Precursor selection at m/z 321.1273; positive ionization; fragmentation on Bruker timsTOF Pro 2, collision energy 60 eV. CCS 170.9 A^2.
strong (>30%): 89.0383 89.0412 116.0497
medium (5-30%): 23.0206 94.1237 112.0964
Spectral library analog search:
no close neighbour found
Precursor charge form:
[M+H]+
Candidate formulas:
C16H20N2O3S (+1.7 ppm), C11H15F3N6O2 (-2.6 ppm), C14H25O4PS (-3.4 ppm), C10H20ClF3N4O2 (-8.3 ppm); 55 CHNOPSFCl formulas within 10 ppm
Write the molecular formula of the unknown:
C16H20N2O3S
Fragment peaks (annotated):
116.0497 C8H6N+; 89.0412 C4H9S+
Give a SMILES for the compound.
c1cccc2[nH]c(C(=O)NCCC3CCS(=O)(=O)CC3)cc12
Chemical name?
N-[2-(1,1-dioxo-1lambda6-thian-4-yl)ethyl]-1H-indole-2-carboxamide
